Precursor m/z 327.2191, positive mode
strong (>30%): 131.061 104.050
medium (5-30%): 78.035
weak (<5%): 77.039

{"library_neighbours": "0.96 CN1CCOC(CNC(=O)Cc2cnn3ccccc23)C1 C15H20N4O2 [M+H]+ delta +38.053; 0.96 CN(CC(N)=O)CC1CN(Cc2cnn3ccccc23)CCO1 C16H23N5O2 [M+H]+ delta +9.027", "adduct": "[M+H]+", "candidate_formulas": "C9H27FN10S (-2.0 ppm), C18H31ClN2O (-2.0 ppm), C11H28ClFN8 (+2.7 ppm), C19H26N4O (+3.6 ppm), C14H32FN2O3P (-5.0 ppm); 18 CHNOPSFCl formulas within 10 ppm", "formula": "C19H26N4O", "fragments": "131.061 C8H7N2+; 104.050 C7H6N+; 78.035 C5H4N+", "smiles": "O=C(C1CCC(NCc2cnn3ccccc23)C1)N1CCCCC1", "name": "(1S,3R)-3-(piperidine-1-carbonyl)-N-({pyrazolo[1,5-a]pyridin-3-yl}methyl)cyclopentan-1-amine", "instrument": "Bruker timsTOF Pro 2", "collision_energy": "60 eV", "ccs": "183.5"}
